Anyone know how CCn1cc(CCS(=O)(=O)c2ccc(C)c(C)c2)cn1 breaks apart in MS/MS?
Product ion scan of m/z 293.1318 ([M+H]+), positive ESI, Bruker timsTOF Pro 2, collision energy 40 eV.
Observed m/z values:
m/z|Abund (%)
82.0663|8.0
95.0614|89.7
109.0771|4.6
123.0927|100.0
